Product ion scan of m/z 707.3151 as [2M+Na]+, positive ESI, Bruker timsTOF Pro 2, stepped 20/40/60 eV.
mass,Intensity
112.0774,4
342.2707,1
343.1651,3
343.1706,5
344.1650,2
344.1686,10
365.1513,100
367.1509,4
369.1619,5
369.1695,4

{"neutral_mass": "342.1613", "formula": "C16H26N2O4S", "fragments": "112.0774 C6H10NO+", "groups": "alcohol, tertiary amine, sulfonamide, benzene ring, pyrrolidine", "smiles": "CCCC1(CO)CCN(CCOc2ccc(S(N)(=O)=O)cc2)C1"}
